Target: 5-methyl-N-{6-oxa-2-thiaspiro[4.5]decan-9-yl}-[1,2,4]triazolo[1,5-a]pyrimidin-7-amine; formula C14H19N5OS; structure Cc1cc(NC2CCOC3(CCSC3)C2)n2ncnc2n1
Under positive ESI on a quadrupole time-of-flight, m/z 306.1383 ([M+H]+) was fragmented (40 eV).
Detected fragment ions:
**>30%** 150.078 [C6H8N5+],176.094 [C8H10N5+]
**5-30%** 93.071 [C7H9+],105.071 [C8H9+],108.056,109.052,206.104 [C9H12N5O+],306.139 [C14H20N5OS+]
